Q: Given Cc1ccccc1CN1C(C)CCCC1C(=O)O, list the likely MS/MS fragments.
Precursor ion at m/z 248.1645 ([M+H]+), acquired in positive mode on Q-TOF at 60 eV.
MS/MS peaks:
77.0392 (999, C6H5+), 79.0548 (476, C6H7+), 103.0549 (471, C8H7+), 105.0704 (832, C8H9+)
Collision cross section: 154.3
